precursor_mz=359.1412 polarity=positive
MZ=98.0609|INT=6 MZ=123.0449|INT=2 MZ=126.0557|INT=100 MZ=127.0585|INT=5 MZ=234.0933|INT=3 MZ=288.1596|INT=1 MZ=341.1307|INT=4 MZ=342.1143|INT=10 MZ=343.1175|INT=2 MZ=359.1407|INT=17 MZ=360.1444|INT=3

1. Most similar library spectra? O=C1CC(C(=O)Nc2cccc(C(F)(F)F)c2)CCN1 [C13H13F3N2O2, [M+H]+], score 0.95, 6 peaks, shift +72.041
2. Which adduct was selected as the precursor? [M+H]+
3. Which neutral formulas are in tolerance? C11H18N8O6 (-2.8 ppm), C19H19FN2O4 (+2.9 ppm), C11H23FN4O6S (+4.7 ppm), C14H25F2O6P (-4.9 ppm), C12H24FN2O7P (+9.5 ppm); 93 CHNOPSFCl formulas within 10 ppm
4. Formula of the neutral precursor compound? C19H19FN2O4
5. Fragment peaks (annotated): 342.1143 C19H17FNO4+; 341.1307 C19H18FN2O3+; 98.0609 C5H8NO+
6. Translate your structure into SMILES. COc1ccccc1Oc1ccc(NC(=O)C2CCNC(=O)C2)cc1F
7. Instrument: Bruker timsTOF Pro 2
8. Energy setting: 20 eV
9. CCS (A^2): 185.8
